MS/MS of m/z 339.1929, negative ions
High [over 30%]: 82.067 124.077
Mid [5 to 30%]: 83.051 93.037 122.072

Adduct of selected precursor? [M-H]-. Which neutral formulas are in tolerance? C17H28N2O5 (+1.0 ppm), C15H30F2N2O2S (+1.7 ppm), C16H31F2O3P (+6.7 ppm); 33 CHNOPSFCl formulas within 10 ppm. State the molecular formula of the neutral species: C17H28N2O5. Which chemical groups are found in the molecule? carboxylic acid; amide; methoxy; tertiary amine; piperazine. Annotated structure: COCCC1(C(=O)N2CCN(C3(C(=O)O)CCOC3)CC2)CCC1. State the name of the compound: 3-{4-[1-(2-methoxyethyl)cyclobutanecarbonyl]piperazin-1-yl}oxolane-3-carboxylic acid. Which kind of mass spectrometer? Bruker timsTOF Pro 2. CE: 60 eV. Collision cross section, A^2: 184.7.
